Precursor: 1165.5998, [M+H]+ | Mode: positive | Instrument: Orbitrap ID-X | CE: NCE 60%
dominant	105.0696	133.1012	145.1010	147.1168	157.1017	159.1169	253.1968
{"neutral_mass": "1164.5928", "precursor_ion": "C56H93O25+", "fragments": "147.1168 C11H15+; 145.1010 C11H13+; 133.1012 C10H13+; 105.0696 C8H9+", "formula": "C56H92O25", "rdbe": "11", "groups": "alcohol, glycoside, steroid-type tetracycle", "smiles": "CC1CCC2(OC1)OC1CC3C4CC=C5CC(OCCC(COC6OC(CO)C(OC7OC(CO)C(O)C(O)C7O)C(O)C6O)COC6OC(CO)C(OC7OC(CO)C(O)C(O)C7O)C(O)C6O)CCC5(C)C4CCC3(C)C1C2C", "name": "Glyco-diosgenin"}
